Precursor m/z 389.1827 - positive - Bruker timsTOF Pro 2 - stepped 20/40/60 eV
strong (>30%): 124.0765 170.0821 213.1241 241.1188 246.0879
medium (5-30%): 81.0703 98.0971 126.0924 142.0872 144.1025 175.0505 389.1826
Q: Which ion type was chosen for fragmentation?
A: [M+H]+
Q: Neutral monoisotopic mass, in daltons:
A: 388.1747
Q: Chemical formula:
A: C19H24N4O5
Q: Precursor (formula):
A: C19H25N4O5+
Q: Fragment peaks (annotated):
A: 246.0879 C12H12N3O3+, 213.1241 C10H17N2O3+, 170.0821 C8H12NO3+, 124.0765 C7H10NO+, 81.0703 C6H9+
Q: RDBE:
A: 10
Q: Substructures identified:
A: carboxylic acid; methoxy; urea; benzene ring; piperidine
Q: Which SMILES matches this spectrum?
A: CC(NC(=O)N1CCC(C(=O)O)C(C)C1)c1nc(-c2ccccc2OC)no1
Q: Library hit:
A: 1-({1-[3-(2-methoxyphenyl)-1,2,4-oxadiazol-5-yl]ethyl}carbamoyl)-3-methylpiperidine-4-carboxylic acid
